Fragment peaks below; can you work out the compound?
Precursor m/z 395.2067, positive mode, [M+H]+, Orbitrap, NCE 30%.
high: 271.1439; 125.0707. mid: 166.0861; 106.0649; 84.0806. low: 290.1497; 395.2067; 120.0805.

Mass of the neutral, [M+H]+ basis: 395.2067 - 1.0073 = 394.1994 Da
My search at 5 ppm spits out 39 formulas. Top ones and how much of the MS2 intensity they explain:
C17H27ClN8O -0.5 ppm, 100%
C14H30N6O5S -1.1 ppm, 100%
C12H24F2N10O3 -1.7 ppm, 100%
C22H26N4O3 -2.7 ppm, 100%
Tied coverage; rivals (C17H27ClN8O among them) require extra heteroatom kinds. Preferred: C22H26N4O3, -2.7 ppm, RDBE 12.
Formulas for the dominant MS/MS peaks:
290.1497 C15H20N3O3+, loss of C7H7N
271.1439 C16H19N2O2+, loss of C6H8N2O
166.0861 C9H12NO2+, loss of C13H15N3O
125.0707 C6H9N2O+, loss of C16H18N2O2
106.0649 C7H8N+, loss of C15H19N3O3
84.0806 C5H10N+, loss of C17H17N3O3; tetrahydropyridinium (piperidine type)
Compound: CCc1cnc(OC2CCN(C(=O)C3CC(=O)N(c4ccccc4)C3)CC2)nc1; Formula: C22H26N4O3
